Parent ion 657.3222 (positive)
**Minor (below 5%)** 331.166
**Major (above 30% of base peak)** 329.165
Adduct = [2M+H]+
Formula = C14H24N4O3S
Instrument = Bruker timsTOF Pro 2
Collision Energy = 20 eV
Ccs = 267.9
